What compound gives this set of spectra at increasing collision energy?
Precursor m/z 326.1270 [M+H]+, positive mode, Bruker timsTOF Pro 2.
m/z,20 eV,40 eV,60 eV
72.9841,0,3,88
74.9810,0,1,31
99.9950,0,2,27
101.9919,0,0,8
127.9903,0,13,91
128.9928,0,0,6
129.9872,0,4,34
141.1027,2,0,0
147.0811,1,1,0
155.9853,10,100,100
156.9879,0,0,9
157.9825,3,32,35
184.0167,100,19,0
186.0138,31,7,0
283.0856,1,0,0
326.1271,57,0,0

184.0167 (C8H7ClNO2+) dominates at low energy and 155.9853 (C6H3ClNO2+) at high energy.
FORMULA: C15H20ClN3O3
SMILES: CCOc1ncc(C(=O)N2CCN3CCOCC3C2)cc1Cl
